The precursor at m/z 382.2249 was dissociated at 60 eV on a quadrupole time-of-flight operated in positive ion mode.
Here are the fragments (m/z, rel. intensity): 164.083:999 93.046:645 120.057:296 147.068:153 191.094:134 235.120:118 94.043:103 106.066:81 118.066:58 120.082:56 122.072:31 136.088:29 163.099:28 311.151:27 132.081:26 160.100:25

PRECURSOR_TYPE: [M+H]+. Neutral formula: C21H27N5O2. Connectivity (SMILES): n1c(C(=O)N2CCN(c3ccccc3)CC2CC)ccnc1N1CCOCC1.
